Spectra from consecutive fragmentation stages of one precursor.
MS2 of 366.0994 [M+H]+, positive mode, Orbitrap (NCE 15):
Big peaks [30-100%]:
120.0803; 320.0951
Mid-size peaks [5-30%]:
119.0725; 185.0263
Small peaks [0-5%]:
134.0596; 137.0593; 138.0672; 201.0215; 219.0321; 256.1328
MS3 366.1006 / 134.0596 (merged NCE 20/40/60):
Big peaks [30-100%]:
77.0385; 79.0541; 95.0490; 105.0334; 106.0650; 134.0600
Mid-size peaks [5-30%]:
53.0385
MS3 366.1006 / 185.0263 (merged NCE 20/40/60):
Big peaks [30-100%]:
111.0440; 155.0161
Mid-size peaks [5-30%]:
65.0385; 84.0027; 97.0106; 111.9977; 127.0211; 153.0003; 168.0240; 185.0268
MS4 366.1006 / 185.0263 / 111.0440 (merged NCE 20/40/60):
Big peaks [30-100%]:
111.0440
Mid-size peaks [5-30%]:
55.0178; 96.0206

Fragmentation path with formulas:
C17H20NO6S+, minus C9H12O5S gives C8H8NO+
C17H20NO6S+, minus C9H11NO3 gives C8H9O3S+
Suggest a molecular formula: C17H19NO6S. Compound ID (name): N-[(2,5-dimethoxyphenyl)sulfonyl]phenylalanine. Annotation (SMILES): COc1ccc(OC)c(S(=O)(=O)NC(Cc2ccccc2)C(=O)O)c1.
